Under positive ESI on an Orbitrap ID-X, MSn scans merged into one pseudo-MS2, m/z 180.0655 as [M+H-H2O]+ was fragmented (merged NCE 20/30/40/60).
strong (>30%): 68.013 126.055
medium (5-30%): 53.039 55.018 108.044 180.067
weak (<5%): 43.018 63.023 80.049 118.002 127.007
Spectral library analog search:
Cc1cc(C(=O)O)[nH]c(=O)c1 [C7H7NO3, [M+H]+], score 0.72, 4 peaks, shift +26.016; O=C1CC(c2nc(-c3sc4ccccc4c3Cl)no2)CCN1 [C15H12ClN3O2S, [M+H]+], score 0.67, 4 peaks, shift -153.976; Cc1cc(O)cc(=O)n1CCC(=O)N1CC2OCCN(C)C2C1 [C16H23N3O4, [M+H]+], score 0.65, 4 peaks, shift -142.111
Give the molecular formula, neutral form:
C9H11NO4
Precursor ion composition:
C9H10NO3+
Q: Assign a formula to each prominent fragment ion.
126.055 C6H8NO2+; 108.044 C6H6NO+; 55.018 C3H3O+
Class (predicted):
Pyridines and derivatives
Structure, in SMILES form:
Cc1cc(O)cc(=O)n1CCC(=O)O
